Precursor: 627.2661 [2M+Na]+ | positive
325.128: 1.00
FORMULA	C15H18N4O3
PRECURSOR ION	C30H36N8NaO6+
FRAGMENTS	325.128 C15H18N4NaO3+
INSTRUMENT	Bruker timsTOF Pro 2
COLLISION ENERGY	40 eV
CCS	252.3
